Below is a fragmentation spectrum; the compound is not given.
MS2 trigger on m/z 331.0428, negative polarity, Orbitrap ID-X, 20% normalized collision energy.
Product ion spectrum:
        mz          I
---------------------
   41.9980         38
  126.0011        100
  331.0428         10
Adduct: [M-H]-
Neutral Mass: 332.0499
Precursor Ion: C15H12ClN4OS-
Fragments: 41.9980 CNO-
Diagnostic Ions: 41.9980 = cyanate
Formula: C15H13ClN4OS
Rdbe: 11
Groups: amide; benzene ring; thiophene; aryl chloride
Smiles: O=C(NCc1cn(Cc2ccccc2Cl)nn1)c1cccs1
